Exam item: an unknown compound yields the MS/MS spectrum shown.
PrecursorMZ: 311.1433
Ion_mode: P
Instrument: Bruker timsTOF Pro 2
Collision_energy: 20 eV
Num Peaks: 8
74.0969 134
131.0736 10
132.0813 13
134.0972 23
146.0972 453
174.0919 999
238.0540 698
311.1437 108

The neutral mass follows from [M+H]+ as 311.1433 - 1.0073 = 310.1360 Da.
Candidate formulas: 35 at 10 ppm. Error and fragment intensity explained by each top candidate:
C15H20ClFN4 -0.1 ppm, 100%
C13H16F2N6O +2.1 ppm, 100%
C15H22N2O3S +2.9 ppm, 100%
C16H15FN6 +5.8 ppm, 100%
C8H19FN8O2S +7.9 ppm, 100%
C15H22N2O3S and C16H15FN6 tie on the fragments. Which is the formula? C15H22N2O3S (+2.9 ppm, RDBE 6).
Which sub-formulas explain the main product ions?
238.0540 C11H12NO3S+, loss of diethylamine (C4H11N)
174.0919 C11H12NO+, loss of C4H11NO2S
146.0972 C10H12N+, loss of C5H11NO3S
74.0969 C4H12N+, loss of C11H11NO3S
Compound: CCN(CC)S(=O)(=O)CC(=O)N1CCc2ccc(C)cc21; Formula: C15H22N2O3S
